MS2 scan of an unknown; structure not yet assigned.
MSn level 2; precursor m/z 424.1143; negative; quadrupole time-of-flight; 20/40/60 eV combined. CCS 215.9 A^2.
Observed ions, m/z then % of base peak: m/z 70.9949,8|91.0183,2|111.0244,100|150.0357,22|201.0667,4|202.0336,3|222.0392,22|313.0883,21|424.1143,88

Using [M-H]-, the arithmetic 424.1143 + 1.0073 gives 425.1216 Da for M.
216 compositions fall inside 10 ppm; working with C22H20FN3O3S (+1.5 ppm; RDBE 14).
Key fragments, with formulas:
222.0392 C11H9FNOS-, loss of C11H10N2O2
202.0336 C11H8NOS-, loss of C11H11FN2O2
201.0667 C11H9N2O2-, loss of C11H10FNOS
Here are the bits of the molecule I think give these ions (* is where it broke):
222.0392 *c1sc(COc2ccc(F)cc2)nc1C
202.0336 *c1ccc(OCc2nc(C)c(*)s2)cc1
201.0667 *C(=O)Nc1ccccc1N1CCCC1=O
Compound: c1(N2CCCC2=O)ccccc1NC(=O)c1sc(COc2ccc(F)cc2)nc1C; Formula: C22H20FN3O3S
Some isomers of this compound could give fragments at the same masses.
